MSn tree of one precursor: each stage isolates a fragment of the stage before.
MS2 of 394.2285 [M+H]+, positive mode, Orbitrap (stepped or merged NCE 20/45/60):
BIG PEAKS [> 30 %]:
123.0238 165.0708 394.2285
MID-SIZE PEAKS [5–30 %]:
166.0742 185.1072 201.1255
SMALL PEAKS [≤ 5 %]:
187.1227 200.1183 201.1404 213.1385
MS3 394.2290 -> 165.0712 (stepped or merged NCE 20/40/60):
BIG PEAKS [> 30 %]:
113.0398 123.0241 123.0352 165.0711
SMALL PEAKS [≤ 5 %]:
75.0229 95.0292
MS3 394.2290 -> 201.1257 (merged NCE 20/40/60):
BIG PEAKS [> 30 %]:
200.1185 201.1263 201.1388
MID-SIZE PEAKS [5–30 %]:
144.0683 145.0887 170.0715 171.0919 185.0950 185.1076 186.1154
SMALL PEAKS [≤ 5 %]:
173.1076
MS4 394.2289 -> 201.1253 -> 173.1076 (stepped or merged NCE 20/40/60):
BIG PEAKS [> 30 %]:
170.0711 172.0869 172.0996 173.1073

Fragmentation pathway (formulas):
C24H29FN3O+ -(C14H19N3)-> C10H10FO+
C24H29FN3O+ -(C12H14FO)-> C12H15N3+ -(CH2N)-> C11H13N2+
Formula	C24H28FN3O
Name	lumateperone
Smiles	c1cc2c3c(c1)N(C)CCN3C1CCN(CCCC(=O)c3ccc(F)cc3)CC21
